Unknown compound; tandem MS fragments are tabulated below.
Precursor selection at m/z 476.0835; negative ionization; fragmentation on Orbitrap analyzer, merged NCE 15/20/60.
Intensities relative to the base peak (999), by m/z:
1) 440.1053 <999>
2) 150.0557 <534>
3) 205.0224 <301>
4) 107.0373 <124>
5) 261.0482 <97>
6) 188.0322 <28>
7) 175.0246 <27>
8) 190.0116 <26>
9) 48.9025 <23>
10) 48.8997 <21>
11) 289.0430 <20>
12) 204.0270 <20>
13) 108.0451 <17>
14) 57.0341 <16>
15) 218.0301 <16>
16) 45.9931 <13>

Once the [M+Cl]- adduct is accounted for, M = 476.0835 - 34.9694 = 441.1141 Da.
Formula: C19H18F3N3O6, -1.5 ppm, RDBE 11 (one of 131 candidates at 5 ppm).
Explained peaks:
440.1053 C19H17F3N3O6-, loss of hydrogen chloride (ClH)
150.0557 C8H8NO2-, loss of C11H10ClF3N2O4
Observed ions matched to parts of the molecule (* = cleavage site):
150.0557 *Oc1ccc(NC(C)=O)cc1
Annotated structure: Andarine (C19H18F3N3O6), C(=O)(Nc1ccc([N+](=O)[O-])c(C(F)(F)F)c1)C(C)(O)COc1ccc(NC(C)=O)cc1
Which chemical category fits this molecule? Anilides
